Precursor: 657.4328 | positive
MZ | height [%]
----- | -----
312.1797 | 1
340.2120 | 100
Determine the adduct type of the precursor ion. [2M+Na]+
So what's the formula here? C17H27N5O
Proper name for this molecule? (3R)-1-[5,6-dimethyl-2-(3-methylazetidine-1-carbonyl)pyrimidin-4-yl]-N,N-dimethylpyrrolidin-3-amine
Inferred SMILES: CC1CN(C(=O)c2nc(C)c(C)c(N3CCC(N(C)C)C3)n2)C1
MS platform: Bruker timsTOF Pro 2
Which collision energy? 60 eV
CCS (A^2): 277.1
